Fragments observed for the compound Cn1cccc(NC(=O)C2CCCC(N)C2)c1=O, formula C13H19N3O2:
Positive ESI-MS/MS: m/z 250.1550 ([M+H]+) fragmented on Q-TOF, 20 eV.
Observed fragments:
low (0-5%): [215.1185 [C13H15N2O+]	81.0706 [C6H9+]	109.0652 [C7H9O+]]
mid (5-30%): [233.1307 [C13H17N2O2+]	232.1452 [C13H18N3O+]	126.0920 [C7H12NO+]	250.1557 [C13H20N3O2+]]
high (30-100%): [125.0715 [C6H9N2O+]]
Ion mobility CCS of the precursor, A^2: 158.2
